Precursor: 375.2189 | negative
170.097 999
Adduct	[M-H]-
Neutral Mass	376.2263
Formula	C23H28N4O
Instrument	Orbitrap ID-X
Collision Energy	NCE 45%
